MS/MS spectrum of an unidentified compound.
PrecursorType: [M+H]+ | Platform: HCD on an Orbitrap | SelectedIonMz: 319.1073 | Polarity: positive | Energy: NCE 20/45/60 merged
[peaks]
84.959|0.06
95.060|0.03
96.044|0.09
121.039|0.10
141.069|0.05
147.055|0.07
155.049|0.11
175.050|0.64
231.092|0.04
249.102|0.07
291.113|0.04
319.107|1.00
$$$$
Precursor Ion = C19H15N2O3+
Formula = C19H14N2O3
Groups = imide; ketone; benzene ring; pyridine
Smiles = O=C1CC2c3ccccc3C1C1C(=O)N(c3cccnc3)C(=O)C21
